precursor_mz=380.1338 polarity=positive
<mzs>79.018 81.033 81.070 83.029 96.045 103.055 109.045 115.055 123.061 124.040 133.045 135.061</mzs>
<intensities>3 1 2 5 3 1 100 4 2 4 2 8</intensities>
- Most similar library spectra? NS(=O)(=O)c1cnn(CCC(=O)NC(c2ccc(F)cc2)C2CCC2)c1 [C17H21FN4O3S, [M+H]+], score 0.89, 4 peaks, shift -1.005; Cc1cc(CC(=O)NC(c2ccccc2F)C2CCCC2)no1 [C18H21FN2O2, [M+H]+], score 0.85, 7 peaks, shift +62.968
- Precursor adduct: [M+H]+
- Monoisotopic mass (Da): 379.1254
- Which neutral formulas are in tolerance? C19H22FNO4S (+3.1 ppm), C11H18FN7O7 (+3.6 ppm), C11H19ClFN9O3 (-4.8 ppm), C14H23ClFN5O2S (+5.3 ppm); 112 CHNOPSFCl formulas within 10 ppm
- Identify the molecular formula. C19H22FNO4S
- Interpreted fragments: 135.061 C9H8F+; 124.040 C6H6NO2+; 115.055 C9H7+; 109.045 C7H6F+; 79.018 C5H3O+
- Key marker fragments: 109.045 = fluorobenzyl
- Molecular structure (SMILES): CS(=O)(=O)Cc1ccc(C(=O)NC(c2ccccc2F)C2CCCC2)o1
- MS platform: Bruker timsTOF Pro 2
- Energy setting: 60 eV
- CCS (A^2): 189.0
